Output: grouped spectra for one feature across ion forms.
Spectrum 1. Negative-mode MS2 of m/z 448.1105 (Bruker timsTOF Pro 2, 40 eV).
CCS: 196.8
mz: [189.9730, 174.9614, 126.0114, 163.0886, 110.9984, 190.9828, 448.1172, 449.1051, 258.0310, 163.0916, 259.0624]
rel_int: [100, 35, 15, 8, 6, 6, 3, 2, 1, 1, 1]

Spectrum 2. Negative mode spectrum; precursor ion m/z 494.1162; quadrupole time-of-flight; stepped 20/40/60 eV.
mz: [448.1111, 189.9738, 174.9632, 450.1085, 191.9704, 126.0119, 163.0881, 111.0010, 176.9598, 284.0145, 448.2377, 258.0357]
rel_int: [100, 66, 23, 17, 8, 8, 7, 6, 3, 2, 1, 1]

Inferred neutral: 449.1178 from 448.1105 as [M-H]-; 449.1180 from 494.1162 as [M+HCOO]-
formula: C21H24ClN3O4S
fragments: from the [M+HCOO]- precursor, 448.1111 C21H23ClN3O4S-; 189.9738 C6H5ClNO2S-; 174.9632 C6H4ClO2S-; 163.0881 C9H11N2O-; 111.0010 C6H4Cl-
smiles: O=C(CNC(=O)C1CCN(S(=O)(=O)c2ccc(Cl)cc2)CC1)NCc1ccccc1
